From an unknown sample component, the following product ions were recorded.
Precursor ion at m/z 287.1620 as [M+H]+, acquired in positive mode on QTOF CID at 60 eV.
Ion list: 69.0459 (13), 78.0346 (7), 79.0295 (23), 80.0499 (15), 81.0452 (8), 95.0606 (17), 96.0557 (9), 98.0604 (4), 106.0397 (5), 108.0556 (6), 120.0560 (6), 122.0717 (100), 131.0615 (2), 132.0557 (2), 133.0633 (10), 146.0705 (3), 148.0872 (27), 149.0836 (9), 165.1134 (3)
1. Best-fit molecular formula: C14H18N6O
2. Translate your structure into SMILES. O=C(CCn1cccn1)N1CCN(c2ncccn2)CC1
